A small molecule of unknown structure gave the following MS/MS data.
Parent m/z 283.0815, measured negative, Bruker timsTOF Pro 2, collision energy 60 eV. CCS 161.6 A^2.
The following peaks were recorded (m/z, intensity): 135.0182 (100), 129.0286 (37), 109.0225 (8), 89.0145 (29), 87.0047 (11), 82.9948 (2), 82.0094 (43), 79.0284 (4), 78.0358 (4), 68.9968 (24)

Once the [M-H]- adduct is accounted for, M = 283.0815 + 1.0073 = 284.0888 Da.
Searched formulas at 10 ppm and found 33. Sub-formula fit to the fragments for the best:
C12H11F3N4O +1.0 ppm, 100%
C9H12F4N4O2 -3.0 ppm, 89%
C10H16F3N2O2P -4.8 ppm, 89%
C11H16ClF3N2O -5.5 ppm, 89%
C12H11F3N4O (+1.0 ppm, RDBE 8) gives the best fit to the product ions.
Taking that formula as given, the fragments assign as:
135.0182 C4H2F3N2-, loss of C8H8N2O
89.0145 C5HN2-, loss of C7H9F3N2O
79.0284 C4H3N2-, loss of C8H7F3N2O
68.9968 CF3-, loss of C11H10N4O
Putative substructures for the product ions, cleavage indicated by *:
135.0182 *n1ccc(C(F)(F)F)n1
79.0284 *Cn1ccc(*)n1
68.9968 *C(F)(F)F
Answer: C12H11F3N4O, O=C(Cn1ccc(C(F)(F)F)n1)NCc1cccnc1
